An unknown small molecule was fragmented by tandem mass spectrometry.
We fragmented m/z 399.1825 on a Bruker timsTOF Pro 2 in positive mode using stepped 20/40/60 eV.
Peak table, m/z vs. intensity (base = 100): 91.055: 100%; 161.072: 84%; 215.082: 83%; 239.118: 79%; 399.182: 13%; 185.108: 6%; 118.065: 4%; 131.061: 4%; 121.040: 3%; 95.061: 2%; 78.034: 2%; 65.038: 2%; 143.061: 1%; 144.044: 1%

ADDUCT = [M+H]+
NEUTRAL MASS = 398.1743
PRECURSOR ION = C24H23N4O2+
FRAGMENTS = 215.082 C12H11N2O2+, 161.072 C9H9N2O+, 91.055 C7H7+
DIAGNOSTIC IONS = 91.055 = benzyl/tropylium
FORMULA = C24H22N4O2
RDBE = 16
GROUPS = amide, benzene ring, pyridine, pyrimidine
SMILES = Cc1cccc2c(=O)n(CCC(=O)N(Cc3ccccc3)c3ccccn3)cnc12
